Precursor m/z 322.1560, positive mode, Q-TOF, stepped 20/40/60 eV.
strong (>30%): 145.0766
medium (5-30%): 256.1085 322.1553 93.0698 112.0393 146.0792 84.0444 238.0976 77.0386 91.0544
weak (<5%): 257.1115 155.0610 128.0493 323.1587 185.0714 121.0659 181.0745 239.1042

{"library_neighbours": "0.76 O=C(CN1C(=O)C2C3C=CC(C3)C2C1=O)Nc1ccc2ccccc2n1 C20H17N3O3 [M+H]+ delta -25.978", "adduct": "[M+H]+", "neutral_mass": "321.1477", "candidate_formulas": "C12H24F4NO2P (+2.0 ppm), C19H19N3O2 (+3.1 ppm), C11H23N5O4S (+5.1 ppm), C10H22F3N3O5 (-7.6 ppm), C16H20F5N (-8.9 ppm); 34 CHNOPSFCl formulas within 10 ppm", "formula": "C19H19N3O2", "fragments": "256.1085 C14H14N3O2+; 238.0976 C14H12N3O+; 145.0766 C9H9N2+; 112.0393 C5H6NO2+; 93.0698 C7H9+; 91.0544 C7H7+; 84.0444 C4H6NO+; 77.0386 C6H5+", "groups": "amide, benzene ring, pyridine", "smiles": "O=C(CNC(=O)C1CC2C=CC1C2)Nc1cccc2cccnc12", "name": "2-({bicyclo[2.2.1]hept-5-en-2-yl}formamido)-N-(quinolin-8-yl)acetamide"}
